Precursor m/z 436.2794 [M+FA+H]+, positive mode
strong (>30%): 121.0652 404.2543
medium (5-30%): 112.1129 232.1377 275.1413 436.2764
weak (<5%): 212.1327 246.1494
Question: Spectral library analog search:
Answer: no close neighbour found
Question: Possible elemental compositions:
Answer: C22H35N3O3 (-3.1 ppm), C18H31N9O (+3.8 ppm), C20H40NO4P (-7.3 ppm); 20 CHNOPSFCl formulas within 10 ppm
Question: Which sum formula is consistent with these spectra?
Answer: C22H35N3O3
Question: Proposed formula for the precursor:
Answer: C23H38N3O5+
Question: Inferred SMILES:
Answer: C1CCN(C(=O)NCC2CCN(Cc3ccc(OC)cc3)CC2)C1C(C)(C)O
Question: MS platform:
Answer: Bruker timsTOF Pro 2
Question: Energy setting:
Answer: stepped 20/40/60 eV
Question: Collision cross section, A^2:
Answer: 208.1
